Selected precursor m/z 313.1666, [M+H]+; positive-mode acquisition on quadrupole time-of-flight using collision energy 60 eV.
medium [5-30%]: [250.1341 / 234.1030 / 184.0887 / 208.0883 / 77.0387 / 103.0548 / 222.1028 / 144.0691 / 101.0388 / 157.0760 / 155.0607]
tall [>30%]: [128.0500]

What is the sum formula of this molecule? C17H20N4O2
Which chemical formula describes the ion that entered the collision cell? C17H21N4O2+
Interpret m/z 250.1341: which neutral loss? CH5NO2
DBE: 10
functional_groups: amide, alcohol, benzene ring, piperidine
Any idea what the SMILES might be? NC(=O)CC1(O)CCCN(c2cnc(-c3ccccc3)cn2)C1
